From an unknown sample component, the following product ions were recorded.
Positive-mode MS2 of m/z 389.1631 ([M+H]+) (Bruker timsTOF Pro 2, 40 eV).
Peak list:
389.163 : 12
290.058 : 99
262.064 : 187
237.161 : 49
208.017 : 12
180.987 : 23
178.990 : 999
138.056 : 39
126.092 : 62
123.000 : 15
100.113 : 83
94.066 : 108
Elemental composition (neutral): C21H25ClN2O3. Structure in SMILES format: O=C(c1cc2cc(Cl)ccc2o1)N1CCC(C(=O)N2CCCCCC2)CC1. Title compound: 1-[1-(5-chloro-1-benzofuran-2-carbonyl)piperidine-4-carbonyl]azepane.
